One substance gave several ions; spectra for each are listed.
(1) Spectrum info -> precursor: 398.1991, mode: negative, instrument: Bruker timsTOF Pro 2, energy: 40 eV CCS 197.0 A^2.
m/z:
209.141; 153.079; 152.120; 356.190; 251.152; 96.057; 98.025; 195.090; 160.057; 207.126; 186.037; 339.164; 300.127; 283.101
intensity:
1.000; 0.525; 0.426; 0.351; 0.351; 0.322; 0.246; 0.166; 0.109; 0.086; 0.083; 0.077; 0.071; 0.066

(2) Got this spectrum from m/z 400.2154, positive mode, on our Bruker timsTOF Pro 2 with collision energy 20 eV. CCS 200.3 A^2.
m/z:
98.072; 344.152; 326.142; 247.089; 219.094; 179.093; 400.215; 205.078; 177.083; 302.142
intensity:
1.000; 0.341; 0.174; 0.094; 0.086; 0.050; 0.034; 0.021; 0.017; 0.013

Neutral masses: 399.2064 from 398.1991 as [M-H]-, 399.2081 from 400.2154 as [M+H]+.
Q: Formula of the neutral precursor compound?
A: C21H26FN5O2
Q: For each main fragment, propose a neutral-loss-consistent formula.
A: from the [M+H]+ precursor, 344.152 C17H19FN5O2+; 326.142 C17H17FN5O+; 247.089 C13H12FN2O2+; 219.094 C12H12FN2O+; 98.072 C4H8N3+
Q: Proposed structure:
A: CC(=O)NC(Cc1c[nH]c2cc(F)ccc12)C(=O)Nc1cc(C)nn1C(C)(C)C
